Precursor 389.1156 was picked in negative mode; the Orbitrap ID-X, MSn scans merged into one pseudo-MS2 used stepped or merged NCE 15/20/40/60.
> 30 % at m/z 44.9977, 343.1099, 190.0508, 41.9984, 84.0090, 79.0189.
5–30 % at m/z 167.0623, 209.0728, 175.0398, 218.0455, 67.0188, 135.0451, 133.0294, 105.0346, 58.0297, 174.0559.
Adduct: [M+HCOO]-
Candidate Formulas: C18H17FN2O4 (+0.5 ppm), C11H25N2O6PS (+0.9 ppm), C10H24N4O5S2 (-4.1 ppm), C16H22FO5P (-4.3 ppm); 42 CHNOPSFCl formulas within 5 ppm
Formula: C18H17FN2O4
Fragments: 343.1099 C18H16FN2O4-, 190.0508 C10H8NO3-, 84.0090 C3H2NO2-, 79.0189 C5H3O-, 41.9984 CNO-
Neutral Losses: CH2O2 (formic acid from the adduct) to 343.1099
Smiles: O=C(NCc1ccc(F)cc1)NCC(O)c1ccc(-c2ccco2)o1
